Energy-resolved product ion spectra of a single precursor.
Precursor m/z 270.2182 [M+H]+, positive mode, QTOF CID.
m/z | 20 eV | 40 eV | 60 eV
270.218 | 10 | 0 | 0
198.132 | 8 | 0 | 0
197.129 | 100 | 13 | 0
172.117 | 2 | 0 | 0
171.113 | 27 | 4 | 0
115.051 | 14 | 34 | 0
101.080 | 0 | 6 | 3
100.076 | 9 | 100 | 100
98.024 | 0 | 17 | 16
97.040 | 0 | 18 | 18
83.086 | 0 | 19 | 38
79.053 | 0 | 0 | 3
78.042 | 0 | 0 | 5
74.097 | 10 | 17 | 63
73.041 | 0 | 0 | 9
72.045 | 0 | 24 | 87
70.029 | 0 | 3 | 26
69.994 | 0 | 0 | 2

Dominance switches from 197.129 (C10H17N2O2+) to 100.076 (C5H10NO+) across the collision energy range.
Fragments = 197.129 C10H17N2O2+, 171.113 C8H15N2O2+, 115.051 C4H7N2O2+, 100.076 C5H10NO+, 98.024 C4H4NO2+, 97.040 C4H5N2O+, 83.086 C6H11+, 74.097 C4H12N+
Formula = C14H27N3O2
Smiles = CCN(CC)C(=O)NCCC(=O)NC1CCCCC1
